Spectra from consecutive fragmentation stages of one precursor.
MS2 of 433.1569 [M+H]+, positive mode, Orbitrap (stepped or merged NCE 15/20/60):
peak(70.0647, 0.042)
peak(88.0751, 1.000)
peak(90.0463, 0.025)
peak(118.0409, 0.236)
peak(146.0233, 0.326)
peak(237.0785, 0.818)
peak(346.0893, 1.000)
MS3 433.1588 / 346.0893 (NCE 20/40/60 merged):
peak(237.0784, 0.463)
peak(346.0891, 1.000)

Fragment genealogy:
C25H25N2O3S+, minus C4H9NO gives C21H16NO2S+
Question: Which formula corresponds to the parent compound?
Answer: C25H24N2O3S
Question: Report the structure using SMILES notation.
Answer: O=C(Nc1ccccc1C(=O)N1CCOCC1)c1ccc(CSc2ccccc2)cc1
